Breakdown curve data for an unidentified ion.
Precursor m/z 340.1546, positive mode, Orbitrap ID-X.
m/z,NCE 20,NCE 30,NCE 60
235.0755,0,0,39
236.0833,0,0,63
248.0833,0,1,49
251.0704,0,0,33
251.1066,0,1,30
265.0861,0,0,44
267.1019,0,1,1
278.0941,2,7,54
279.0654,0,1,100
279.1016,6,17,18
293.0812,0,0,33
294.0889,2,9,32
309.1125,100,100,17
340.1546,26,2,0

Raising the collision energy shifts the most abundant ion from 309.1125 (C19H17O4+) to 279.0654 (C17H11O4+).
- Selected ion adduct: [M+H]+
- Annotated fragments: 309.1125 C19H17O4+; 294.0889 C18H14O4+; 293.0812 C18H13O4+; 279.1016 C18H15O3+; 279.0654 C17H11O4+; 278.0941 C18H14O3+; 265.0861 C17H13O3+; 251.1066 C17H15O2+
- What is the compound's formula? C20H21NO4
- Assign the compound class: Alkaloids and derivatives / Aporphines
- Putative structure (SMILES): COc1ccc2c(c1OC)CC1c3c(cc4c(c3-2)OCO4)CCN1C
- Proper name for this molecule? Crebanine
- Which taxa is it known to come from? Stephania venosa, Stephania bancroftii, Stephania cephalantha, Stephania abyssinica and 5 more
